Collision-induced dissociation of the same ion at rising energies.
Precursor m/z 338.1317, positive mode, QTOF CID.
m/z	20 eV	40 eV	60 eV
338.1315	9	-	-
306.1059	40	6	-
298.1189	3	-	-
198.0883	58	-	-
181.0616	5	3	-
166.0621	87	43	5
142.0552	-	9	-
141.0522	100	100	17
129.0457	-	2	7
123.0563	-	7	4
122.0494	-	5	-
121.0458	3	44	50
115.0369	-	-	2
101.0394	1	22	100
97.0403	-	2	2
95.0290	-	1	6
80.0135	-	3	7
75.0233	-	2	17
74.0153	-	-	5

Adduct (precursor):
[M+H]+
Which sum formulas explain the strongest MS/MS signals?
306.1059 C15H14F2N3O2+; 198.0883 C8H12N3O3+; 141.0522 C8H7F2+; 75.0233 C6H3+
Formula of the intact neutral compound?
C16H17F2N3O3
Can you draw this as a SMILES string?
COCCn1nc(C(=O)NC(C)c2cc(F)ccc2F)ccc1=O
